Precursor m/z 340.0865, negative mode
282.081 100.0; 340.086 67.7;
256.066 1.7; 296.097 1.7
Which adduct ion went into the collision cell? [M-H]-. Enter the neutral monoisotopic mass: 341.0933. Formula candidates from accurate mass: C15H19NO6S (+1.4 ppm), C12H20FNO7S (-2.0 ppm), C11H21ClN3O5P (+8.9 ppm); 81 CHNOPSFCl formulas within 10 ppm. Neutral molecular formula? C15H19NO6S. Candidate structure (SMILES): CC1CN(C(=O)c2cccc(OCC(=O)O)c2)CCS(=O)(=O)C1. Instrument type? Bruker timsTOF Pro 2. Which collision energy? 20 eV. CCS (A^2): 172.7.
